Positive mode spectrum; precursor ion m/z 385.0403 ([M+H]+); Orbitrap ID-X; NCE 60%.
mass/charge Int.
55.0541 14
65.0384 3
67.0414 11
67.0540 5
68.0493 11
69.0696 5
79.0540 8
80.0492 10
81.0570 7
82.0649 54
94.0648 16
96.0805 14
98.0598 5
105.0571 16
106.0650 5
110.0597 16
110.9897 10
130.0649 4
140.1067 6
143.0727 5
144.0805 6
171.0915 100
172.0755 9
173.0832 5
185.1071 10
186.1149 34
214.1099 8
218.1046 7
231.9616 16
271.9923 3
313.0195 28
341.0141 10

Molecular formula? C15H17IN2O2. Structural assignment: O=C1C(N2CCOCC2)=CCCN1c1ccc(I)cc1.
